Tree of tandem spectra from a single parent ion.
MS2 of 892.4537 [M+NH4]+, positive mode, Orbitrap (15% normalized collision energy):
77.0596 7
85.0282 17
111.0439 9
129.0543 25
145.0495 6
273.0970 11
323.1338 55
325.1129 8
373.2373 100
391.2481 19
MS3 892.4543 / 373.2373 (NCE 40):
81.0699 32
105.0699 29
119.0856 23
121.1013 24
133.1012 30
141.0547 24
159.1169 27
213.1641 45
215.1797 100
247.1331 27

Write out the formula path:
C42H70NO19+, minus C19H37NO15 gives C23H33O4+
Predicted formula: C42H66O19. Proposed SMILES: COC1C(O)C(OC2CCC3(C)C(CCC45CCC6C7(COC(=O)C7)OC4(O)C6(C)CCC35)C2)OC(C)C1OC1OC(CO)C(OC2OC(CO)C(O)C(O)C2O)C(O)C1O.
